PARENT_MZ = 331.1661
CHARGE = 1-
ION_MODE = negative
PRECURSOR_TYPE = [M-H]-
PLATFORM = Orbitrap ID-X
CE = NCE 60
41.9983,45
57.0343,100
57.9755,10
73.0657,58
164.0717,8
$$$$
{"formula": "C18H24N2O4", "smiles": "CC(C)(C)OC(=O)N1CC2CC1C(C(=O)O)N2Cc1ccccc1"}
